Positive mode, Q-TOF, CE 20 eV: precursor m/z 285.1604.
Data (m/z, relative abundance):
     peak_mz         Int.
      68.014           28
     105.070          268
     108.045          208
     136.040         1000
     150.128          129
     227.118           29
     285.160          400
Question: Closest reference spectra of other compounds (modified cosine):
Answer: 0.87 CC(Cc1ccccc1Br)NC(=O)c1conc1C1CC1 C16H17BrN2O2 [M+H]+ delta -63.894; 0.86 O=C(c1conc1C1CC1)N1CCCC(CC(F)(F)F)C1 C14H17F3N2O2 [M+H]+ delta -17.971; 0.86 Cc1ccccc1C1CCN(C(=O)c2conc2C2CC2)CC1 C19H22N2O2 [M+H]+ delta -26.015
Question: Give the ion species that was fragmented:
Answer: [M+H]+
Question: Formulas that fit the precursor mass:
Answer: C14H21FN2O3 (-1.7 ppm), C17H20N2O2 (+2.3 ppm), C12H21ClN6 (+5.3 ppm), C12H20F4N2O (+6.9 ppm); 23 CHNOPSFCl formulas within 10 ppm
Question: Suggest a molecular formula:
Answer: C17H20N2O2
Question: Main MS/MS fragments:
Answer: 136.040 C7H6NO2+, 108.045 C6H6NO+, 105.070 C8H9+
Question: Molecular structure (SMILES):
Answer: CCN(CCc1ccccc1)C(=O)c1conc1C1CC1
Question: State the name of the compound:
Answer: 3-cyclopropyl-N-ethyl-N-(2-phenylethyl)-1,2-oxazole-4-carboxamide
